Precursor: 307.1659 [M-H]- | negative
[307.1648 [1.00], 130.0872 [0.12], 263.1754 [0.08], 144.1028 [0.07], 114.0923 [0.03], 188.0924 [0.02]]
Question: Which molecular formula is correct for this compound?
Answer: C16H24N2O4
Question: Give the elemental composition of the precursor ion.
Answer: C16H23N2O4-
Question: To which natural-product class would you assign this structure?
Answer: Amino acids and Peptides; Small peptides; Dipeptides
Question: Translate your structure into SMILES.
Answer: N(C(=O)C(O)C(N)Cc1ccccc1)C(CC(C)C)C(=O)O
Question: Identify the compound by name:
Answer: Bestatin
Question: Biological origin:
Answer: Streptomyces olivoreticuli, Streptomyces abikoensis
Question: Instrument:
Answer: Orbitrap ID-X
Question: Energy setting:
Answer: NCE 20%
